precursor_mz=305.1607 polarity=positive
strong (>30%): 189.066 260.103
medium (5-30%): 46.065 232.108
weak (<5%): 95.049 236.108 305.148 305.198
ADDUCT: [M+H]+
CANDIDATE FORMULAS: C15H20N4O3 (-0.4 ppm), C15H28O2S2 (+1.2 ppm), C7H22ClFN8O2 (-1.3 ppm), C10H23F3N4OS (-3.4 ppm), C14H24O7 (+4.0 ppm); 12 CHNOPSFCl formulas within 5 ppm
FORMULA: C15H20N4O3
GROUPS: amide, urea, benzene ring
SMILES: CC(NC(=O)c1ccc(N2CCNC2=O)cc1)C(=O)N(C)C
INSTRUMENT: Orbitrap ID-X
COLLISION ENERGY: NCE 15
